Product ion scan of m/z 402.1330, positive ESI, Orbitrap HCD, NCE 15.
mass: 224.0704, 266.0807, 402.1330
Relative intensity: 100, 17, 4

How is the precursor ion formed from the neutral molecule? [M+H]+. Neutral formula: C24H19NO5. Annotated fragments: 266.0807 C16H12NO3+; 224.0704 C14H10NO2+. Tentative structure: CC(=O)Oc1ccc(C2(c3ccc(OC(C)=O)cc3)C(=O)Nc3ccccc32)cc1. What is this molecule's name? Oxyphenisatin acetate.
